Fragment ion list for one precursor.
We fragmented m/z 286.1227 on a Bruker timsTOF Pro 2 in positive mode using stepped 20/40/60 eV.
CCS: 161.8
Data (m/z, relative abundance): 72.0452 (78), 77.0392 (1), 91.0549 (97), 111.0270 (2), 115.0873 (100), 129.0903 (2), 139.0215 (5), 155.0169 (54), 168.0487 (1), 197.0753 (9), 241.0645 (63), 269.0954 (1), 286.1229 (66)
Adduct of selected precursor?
[M+H]+
Formula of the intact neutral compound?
C12H19N3O3S
Best-matching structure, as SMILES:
O=S(=O)(NCCNC(=O)N(C)C)c1ccccc1C
